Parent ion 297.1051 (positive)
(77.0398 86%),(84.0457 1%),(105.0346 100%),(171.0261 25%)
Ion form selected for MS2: [M+H]+. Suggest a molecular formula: C14H14F2N2O3. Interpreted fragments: 171.0261 C8H5F2O2+. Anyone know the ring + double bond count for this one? 8. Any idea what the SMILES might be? N#CCC1(O)CCN(Cc2cccc3c2OC(F)(F)O3)C1. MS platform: Bruker timsTOF Pro 2. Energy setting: 60 eV. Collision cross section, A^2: 163.9.
